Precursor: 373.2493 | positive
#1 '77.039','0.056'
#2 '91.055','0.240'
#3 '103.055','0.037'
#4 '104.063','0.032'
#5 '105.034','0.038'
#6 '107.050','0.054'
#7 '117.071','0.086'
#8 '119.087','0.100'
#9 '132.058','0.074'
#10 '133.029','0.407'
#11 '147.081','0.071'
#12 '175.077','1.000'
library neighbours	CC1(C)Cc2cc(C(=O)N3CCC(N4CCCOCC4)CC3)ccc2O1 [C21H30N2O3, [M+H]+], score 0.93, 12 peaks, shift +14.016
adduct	[M+H]+
formula	C22H32N2O3
fragments	175.077 C11H11O2+, 133.029 C8H5O2+, 119.087 C9H11+, 117.071 C9H9+, 91.055 C7H7+
smiles	CC1CN(C(=O)C(C)(C)C)CC(C)N1C(=O)c1ccc2c(c1)CC(C)(C)O2
name	1-[4-(2,2-dimethyl-2,3-dihydro-1-benzofuran-5-carbonyl)-3,5-dimethylpiperazin-1-yl]-2,2-dimethylpropan-1-one
instrument	Bruker timsTOF Pro 2
collision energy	60 eV
ccs	198.5
